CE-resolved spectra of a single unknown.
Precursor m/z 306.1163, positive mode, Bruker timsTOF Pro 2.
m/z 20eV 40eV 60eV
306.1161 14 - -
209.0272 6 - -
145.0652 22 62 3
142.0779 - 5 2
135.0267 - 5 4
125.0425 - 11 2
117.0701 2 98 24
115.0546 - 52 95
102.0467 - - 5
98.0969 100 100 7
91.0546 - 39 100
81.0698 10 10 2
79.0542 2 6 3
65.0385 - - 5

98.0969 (C6H12N+) dominates at low energy and 91.0546 (C7H7+) at high energy.
Question: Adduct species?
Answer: [M+H]+
Question: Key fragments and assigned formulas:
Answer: 145.0652 C10H9O+, 125.0425 C7H9S+, 117.0701 C9H9+, 115.0546 C9H7+, 98.0969 C6H12N+, 91.0546 C7H7+
Question: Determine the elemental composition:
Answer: C16H19NO3S
Question: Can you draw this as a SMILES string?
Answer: Cc1ccc2c(c1)CC(C(=O)N(CC=C)C1CC1)S2(=O)=O
